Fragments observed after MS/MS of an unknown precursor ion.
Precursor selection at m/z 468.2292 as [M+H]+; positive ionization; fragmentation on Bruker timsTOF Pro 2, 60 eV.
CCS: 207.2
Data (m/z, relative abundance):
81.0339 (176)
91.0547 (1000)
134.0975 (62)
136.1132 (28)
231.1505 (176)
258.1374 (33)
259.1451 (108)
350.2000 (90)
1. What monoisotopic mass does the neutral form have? 467.2209
2. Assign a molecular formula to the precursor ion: C29H30N3O3+
3. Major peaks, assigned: 231.1505 C14H19N2O+; 91.0547 C7H7+; 81.0339 C5H5O+
4. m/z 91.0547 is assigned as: C7H7+
5. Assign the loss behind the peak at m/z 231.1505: C15H11NO2
6. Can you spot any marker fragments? 91.0547 = benzyl/tropylium
7. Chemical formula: C29H29N3O3
8. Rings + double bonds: 17
9. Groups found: amide, tertiary amine, nitrile, benzene ring, piperidine, pyrrolidine, furan
10. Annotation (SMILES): c1cc(C(=O)N2CC3CCC2C2CN(Cc4ccccc4)CC32)oc1COc1ccc(C#N)cc1
